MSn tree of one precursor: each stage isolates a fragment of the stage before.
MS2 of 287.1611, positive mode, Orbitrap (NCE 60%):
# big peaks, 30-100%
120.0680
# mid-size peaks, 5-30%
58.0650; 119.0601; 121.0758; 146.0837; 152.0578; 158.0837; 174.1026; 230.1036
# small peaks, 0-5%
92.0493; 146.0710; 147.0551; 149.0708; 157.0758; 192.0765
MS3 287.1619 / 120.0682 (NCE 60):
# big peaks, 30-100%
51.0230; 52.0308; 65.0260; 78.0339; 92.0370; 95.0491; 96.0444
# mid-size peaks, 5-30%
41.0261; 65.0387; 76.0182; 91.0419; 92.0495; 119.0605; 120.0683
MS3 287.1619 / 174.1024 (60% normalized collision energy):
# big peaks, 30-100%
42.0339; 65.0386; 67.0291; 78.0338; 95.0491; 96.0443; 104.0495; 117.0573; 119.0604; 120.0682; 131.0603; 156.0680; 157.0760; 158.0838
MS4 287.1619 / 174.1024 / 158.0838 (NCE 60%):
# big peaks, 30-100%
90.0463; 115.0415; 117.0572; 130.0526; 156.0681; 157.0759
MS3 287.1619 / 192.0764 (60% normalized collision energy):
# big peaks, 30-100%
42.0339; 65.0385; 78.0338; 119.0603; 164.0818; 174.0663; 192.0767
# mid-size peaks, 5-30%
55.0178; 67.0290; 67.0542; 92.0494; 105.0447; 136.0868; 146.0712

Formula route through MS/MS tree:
C14H19N6O+, minus C7H11N4O gives C7H8N2+
C14H19N6O+, minus C4H7N3O gives C10H12N3+, minus H2N gives C10H10N2+
What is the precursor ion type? [M+H]+. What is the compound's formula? C14H18N6O. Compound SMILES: CN1CCN(c2cc(C(=O)Nc3cn[nH]c3)ccn2)CC1.
